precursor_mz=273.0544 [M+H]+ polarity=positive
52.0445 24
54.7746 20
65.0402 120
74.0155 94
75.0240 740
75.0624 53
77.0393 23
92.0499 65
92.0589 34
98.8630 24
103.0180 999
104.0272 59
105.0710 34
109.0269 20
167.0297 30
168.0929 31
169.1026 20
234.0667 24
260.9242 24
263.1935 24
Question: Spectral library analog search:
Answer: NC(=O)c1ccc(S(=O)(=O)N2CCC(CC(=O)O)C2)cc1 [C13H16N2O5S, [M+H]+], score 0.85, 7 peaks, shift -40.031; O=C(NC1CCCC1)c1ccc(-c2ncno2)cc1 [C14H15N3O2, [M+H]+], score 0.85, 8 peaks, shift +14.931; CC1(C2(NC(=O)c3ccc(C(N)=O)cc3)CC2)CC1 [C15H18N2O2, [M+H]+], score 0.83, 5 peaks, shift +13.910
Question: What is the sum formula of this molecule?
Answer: C10H12N2O5S
Question: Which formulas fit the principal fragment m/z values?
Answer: 103.0180 C7H3O+, 75.0240 C6H3+, 74.0155 C6H2+
Question: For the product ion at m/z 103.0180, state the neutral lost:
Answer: C3H10N2O4S
Question: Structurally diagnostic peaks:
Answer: 77.0393 = phenyl
Question: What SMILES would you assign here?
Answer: NC(=O)c1ccc(S(=O)(=O)NCCC(=O)O)cc1
Question: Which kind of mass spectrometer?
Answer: Bruker timsTOF Pro 2
Question: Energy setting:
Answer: 60 eV
Question: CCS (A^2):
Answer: 217.8
